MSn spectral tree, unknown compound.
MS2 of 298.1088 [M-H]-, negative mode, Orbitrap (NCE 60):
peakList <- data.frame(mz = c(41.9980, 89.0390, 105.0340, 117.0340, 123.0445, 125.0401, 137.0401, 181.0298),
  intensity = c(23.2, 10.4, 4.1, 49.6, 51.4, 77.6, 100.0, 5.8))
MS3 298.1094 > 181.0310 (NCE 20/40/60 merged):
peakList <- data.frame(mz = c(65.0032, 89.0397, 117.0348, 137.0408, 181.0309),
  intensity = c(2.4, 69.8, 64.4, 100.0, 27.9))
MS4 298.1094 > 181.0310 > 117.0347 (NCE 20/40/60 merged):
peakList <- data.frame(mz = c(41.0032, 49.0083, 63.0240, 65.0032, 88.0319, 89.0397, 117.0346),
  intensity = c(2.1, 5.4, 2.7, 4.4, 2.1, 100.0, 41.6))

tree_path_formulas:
C14H17FNO5- -(C5H11NO2)-> C9H6FO3- -(CHFO2)-> C8H5O-
Formula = C14H18FNO5
Name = N-Boc-3-Fluoro-L-tyrosine
Smiles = CC(C)(C)OC(=O)NC(Cc1ccc(O)c(F)c1)C(=O)O
